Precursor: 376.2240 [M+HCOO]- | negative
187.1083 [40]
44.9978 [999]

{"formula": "C19H29N3O2", "rdbe": "7", "groups": "tertiary amine, urea, benzene ring, pyrrolidine", "smiles": "CCCN1CCC(CNC(=O)NC(C)C2COc3ccccc32)C1", "instrument": "Orbitrap ID-X", "collision_energy": "20% (normalized)"}
